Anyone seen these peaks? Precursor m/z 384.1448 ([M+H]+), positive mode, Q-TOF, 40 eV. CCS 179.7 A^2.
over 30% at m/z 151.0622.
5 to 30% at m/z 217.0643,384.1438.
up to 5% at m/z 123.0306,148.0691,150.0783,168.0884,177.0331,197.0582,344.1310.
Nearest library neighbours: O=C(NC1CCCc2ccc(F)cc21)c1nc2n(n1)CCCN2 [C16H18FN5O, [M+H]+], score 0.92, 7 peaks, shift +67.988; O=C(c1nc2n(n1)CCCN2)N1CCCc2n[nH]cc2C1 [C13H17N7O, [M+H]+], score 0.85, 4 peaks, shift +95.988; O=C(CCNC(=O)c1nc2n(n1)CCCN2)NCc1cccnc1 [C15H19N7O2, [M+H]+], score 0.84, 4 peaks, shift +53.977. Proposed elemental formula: C17H17F4N5O. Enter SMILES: O=C(c1nc2n(n1)CCCN2)N1CCCC1c1cccc(C(F)(F)F)c1F. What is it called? 2-[2-fluoro-3-(trifluoromethyl)phenyl]-1-{4H,5H,6H,7H-[1,2,4]triazolo[1,5-a]pyrimidine-2-carbonyl}pyrrolidine.
